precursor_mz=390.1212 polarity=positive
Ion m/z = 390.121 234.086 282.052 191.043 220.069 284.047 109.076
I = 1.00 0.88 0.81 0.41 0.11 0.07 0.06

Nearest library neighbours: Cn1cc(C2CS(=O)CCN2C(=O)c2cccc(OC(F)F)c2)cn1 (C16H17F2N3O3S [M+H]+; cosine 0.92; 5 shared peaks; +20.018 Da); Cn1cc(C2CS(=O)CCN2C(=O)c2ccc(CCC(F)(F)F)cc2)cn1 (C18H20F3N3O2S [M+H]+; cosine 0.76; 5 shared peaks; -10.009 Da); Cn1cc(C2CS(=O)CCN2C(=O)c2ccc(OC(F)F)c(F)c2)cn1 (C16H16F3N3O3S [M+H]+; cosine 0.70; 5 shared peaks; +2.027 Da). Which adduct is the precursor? [M+H]+. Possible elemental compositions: C17H22ClF2N3OS (-0.2 ppm), C16H24Cl2F3NO2 (+0.8 ppm), C17H16FN5O5 (+1.0 ppm), C15H18F3N5O2S (+1.5 ppm), C18H12FN9O (-2.5 ppm); 136 CHNOPSFCl formulas within 10 ppm. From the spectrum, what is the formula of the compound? C15H18F3N5O2S. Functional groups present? amide, pyrazole, trifluoromethyl. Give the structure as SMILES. C1CN(C(=O)c2cnn(CCC(F)(F)F)c2)C(c2cnn(C)c2)CS1=O. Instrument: Bruker timsTOF Pro 2. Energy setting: 20 eV. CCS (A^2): 191.2.
